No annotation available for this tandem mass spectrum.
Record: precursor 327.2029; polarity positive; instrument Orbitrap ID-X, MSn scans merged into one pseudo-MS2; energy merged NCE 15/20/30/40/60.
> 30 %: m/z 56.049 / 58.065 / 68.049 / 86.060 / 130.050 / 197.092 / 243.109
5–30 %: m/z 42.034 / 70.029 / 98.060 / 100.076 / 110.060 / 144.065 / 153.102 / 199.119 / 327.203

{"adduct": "[M+H]+", "neutral_mass": "326.1954", "precursor_ion": "C15H27N4O4+", "diagnostic_ions": "100.076 = methylene-morpholinium", "formula": "C15H26N4O4", "rdbe": "5", "smiles": "CC(C)CC(C)OC(=O)N1CCOC(Cn2cc(CO)nn2)C1"}
